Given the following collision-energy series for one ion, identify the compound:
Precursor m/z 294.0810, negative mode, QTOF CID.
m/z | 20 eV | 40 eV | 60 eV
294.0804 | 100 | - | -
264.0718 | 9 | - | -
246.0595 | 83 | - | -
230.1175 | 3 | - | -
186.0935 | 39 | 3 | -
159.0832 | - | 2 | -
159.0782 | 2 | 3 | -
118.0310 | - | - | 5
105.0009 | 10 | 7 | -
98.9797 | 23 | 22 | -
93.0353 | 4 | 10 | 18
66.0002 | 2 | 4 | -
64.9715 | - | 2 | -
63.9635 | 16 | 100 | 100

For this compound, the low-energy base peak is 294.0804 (C14H16NO4S-) and the high-energy base peak is 63.9635 (O2S-).
1. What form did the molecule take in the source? [M-H]-
2. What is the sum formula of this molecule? C14H17NO4S
3. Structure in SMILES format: O=C(NC1CCCOc2ccccc21)C1CS(=O)(=O)C1
